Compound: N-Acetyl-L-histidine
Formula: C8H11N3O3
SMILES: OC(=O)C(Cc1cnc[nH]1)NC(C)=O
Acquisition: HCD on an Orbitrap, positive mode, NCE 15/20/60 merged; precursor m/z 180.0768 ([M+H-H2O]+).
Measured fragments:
s (30-100%): m/z 83.060 101.003 110.071 152.082
m (5-30%): m/z 56.049 [C3H6N+] 89.998 93.045
